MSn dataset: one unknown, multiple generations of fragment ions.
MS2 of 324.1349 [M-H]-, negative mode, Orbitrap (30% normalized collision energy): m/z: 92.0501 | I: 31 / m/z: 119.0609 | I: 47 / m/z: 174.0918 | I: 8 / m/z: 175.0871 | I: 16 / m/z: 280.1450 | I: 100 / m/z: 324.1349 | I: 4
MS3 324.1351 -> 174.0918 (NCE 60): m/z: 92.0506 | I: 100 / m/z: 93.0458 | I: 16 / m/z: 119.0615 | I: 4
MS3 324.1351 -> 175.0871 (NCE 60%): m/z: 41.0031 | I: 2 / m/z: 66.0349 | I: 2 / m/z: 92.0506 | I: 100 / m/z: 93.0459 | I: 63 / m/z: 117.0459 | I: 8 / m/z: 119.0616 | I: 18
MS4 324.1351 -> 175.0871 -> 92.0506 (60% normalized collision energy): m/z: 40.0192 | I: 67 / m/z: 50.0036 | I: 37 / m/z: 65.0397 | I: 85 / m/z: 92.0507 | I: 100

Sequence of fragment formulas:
C18H18N3O3- -(C7H6N2O2)-> C11H12NO-
C18H18N3O3- -(C8H7NO2)-> C10H11N2O- -(C4H5NO)-> C6H6N-
formula	C18H19N3O3
smiles	c1(C(=O)O)cccc(N2CCCC(C(=O)Nc3ccccc3)C2)n1
